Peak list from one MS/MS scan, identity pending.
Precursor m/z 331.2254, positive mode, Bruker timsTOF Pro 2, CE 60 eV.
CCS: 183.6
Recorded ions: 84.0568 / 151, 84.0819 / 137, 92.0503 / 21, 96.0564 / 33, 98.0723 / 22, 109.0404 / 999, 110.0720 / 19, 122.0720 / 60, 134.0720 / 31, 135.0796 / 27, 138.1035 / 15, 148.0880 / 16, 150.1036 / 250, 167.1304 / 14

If [M+H]+ is correct, the neutral compound is 331.2254 - 1.0073 = 330.2181 Da.
Note: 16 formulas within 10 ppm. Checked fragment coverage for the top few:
C14H27FN6O2 +0.5 ppm, 100%
C15H31N4O2P -1.0 ppm, 98%
C17H26N6O +4.0 ppm, 100%
Rather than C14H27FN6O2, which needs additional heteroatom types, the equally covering C17H26N6O is selected (+4.0 ppm, RDBE 8).
What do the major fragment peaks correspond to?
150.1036 C8H12N3+, loss of C9H15N3O
122.0720 C6H8N3+, loss of C11H19N3O
109.0404 C5H5N2O+, loss of C12H22N4
84.0819 C5H10N+, loss of C12H17N5O; tetrahydropyridinium (piperidine type)
84.0568 C3H6N3+, loss of C14H21N3O
Fragmentation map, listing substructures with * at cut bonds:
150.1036 *CCCCC(*)c1n[nH]c(C)n1
122.0720 *CCC(*)c1n[nH]c(C)n1
109.0404 *C(=O)c1cc(C)n(*)n1
84.0819 *C1CCCCN1*
Answer: C17H26N6O, Cc1nc(C2CCCCN2C(=O)c2cc(C)n(C(C)(C)C)n2)n[nH]1
